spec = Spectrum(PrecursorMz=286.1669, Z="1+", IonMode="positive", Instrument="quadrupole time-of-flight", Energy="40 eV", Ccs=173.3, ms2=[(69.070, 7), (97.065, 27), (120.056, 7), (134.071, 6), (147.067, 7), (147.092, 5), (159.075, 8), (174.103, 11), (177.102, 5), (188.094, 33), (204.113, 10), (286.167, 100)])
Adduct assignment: [M+H]+. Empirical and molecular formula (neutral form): C15H19N5O. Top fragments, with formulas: 188.094 C9H10N5+; 174.103 C10H12N3+; 97.065 C6H9O+. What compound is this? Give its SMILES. Cc1nccn1-c1cncc(N2CCC3(CCOC3)C2)n1.
